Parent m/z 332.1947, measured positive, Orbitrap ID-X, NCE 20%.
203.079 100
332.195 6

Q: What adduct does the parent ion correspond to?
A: [M+H]+
Q: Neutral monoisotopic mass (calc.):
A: 331.1871
Q: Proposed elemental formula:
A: C16H24F3N3O
Q: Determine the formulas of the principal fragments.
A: 203.079 C9H10F3N2+
Q: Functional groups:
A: secondary amine, imidazole, trifluoromethyl
Q: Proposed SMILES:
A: CC1(C)CC(NCc2nc(C(F)(F)F)n3c2CCCC3)CCO1
